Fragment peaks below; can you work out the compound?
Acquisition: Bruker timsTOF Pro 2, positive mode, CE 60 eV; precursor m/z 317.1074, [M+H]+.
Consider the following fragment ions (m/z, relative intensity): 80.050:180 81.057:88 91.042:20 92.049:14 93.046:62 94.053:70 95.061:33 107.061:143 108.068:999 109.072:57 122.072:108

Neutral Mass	316.0994
Formula	C15H16N4O2S
Rdbe	10
Groups	aniline nitrogen, nitrile, sulfonamide, benzene ring, pyridine
Smiles	CN(C)c1ncccc1NS(=O)(=O)c1ccc(CC#N)cc1
